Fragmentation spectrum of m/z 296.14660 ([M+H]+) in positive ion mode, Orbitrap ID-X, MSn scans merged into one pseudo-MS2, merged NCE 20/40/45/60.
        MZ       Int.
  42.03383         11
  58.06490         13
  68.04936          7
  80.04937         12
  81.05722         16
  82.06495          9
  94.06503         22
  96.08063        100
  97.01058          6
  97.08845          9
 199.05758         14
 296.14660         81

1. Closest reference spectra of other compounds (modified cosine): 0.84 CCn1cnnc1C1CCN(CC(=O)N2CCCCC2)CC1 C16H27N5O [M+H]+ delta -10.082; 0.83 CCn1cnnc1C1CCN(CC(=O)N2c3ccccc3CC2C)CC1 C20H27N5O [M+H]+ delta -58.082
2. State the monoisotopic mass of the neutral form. 295.1395
3. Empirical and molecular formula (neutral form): C19H21NS
4. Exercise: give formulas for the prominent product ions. 199.05758 C13H11S+, 96.08063 C6H10N+, 94.06503 C6H8N+, 82.06495 C5H8N+, 81.05722 C5H7N+, 80.04937 C5H6N+, 58.06490 C3H8N+, 42.03383 C2H4N+
5. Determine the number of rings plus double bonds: 10
6. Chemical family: Organoheterocyclic compounds / Cycloheptathiophenes
7. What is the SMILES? CN1CCC(=C2c3ccccc3CCc3sccc32)CC1
8. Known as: Pizotifen
